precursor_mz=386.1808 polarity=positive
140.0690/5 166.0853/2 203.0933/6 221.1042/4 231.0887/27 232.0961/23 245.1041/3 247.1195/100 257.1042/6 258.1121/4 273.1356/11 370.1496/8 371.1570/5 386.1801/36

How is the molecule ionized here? [M+H]+. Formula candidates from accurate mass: C12H25F6N5S (+0.1 ppm), C17H22F3N5O2 (+2.5 ppm), C13H29FN5O3PS (+5.8 ppm); 76 CHNOPSFCl formulas within 10 ppm. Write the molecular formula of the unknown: C17H22F3N5O2. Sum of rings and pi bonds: 8. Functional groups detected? methoxy, tertiary amine, benzene ring, piperazine, pyrimidine, trifluoromethyl. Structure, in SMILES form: c12cc(OC)c(OC)cc1nc(N1CCN(C(C)C(F)(F)F)CC1)nc2N. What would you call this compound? 6,7-dimethoxy-2-[4-(1,1,1-trifluoropropan-2-yl)piperazin-1-yl]quinazolin-4-amine. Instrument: Bruker timsTOF Pro 2. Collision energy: 40 eV. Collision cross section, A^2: 193.5.
